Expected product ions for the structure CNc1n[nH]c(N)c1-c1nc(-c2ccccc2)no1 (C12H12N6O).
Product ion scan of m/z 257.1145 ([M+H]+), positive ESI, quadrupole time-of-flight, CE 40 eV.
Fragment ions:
147.031:4[C6H3N4O+] 139.062:100 137.047:42 125.046:7 124.039:13 119.061:3[C7H7N2+] 111.067:15[C4H7N4+] 94.041:3[C4H4N3+] 84.033:7 83.061:4 82.030:3 81.046:6[C4H5N2+]
CCS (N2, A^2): 163.4
